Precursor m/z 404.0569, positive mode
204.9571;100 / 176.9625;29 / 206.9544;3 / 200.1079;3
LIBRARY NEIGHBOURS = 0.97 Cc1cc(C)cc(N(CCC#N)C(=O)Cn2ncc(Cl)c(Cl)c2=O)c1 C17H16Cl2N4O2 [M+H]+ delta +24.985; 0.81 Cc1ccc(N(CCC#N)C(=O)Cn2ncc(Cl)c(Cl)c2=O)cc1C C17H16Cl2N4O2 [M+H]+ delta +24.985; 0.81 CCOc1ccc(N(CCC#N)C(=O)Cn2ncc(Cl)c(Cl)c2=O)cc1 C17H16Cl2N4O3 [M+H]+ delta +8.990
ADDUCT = [M+H]+
NEUTRAL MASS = 403.0490
FORMULA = C19H15Cl2N3O3
PRECURSOR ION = C19H16Cl2N3O3+
NAME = N-[4-(benzyloxy)phenyl]-2-(4,5-dichloro-6-oxo-1,6-dihydropyridazin-1-yl)acetamide
SMILES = c1nn(CC(=O)Nc2ccc(OCc3ccccc3)cc2)c(=O)c(Cl)c1Cl
INSTRUMENT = Bruker timsTOF Pro 2
COLLISION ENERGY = 20 eV
CCS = 198.1
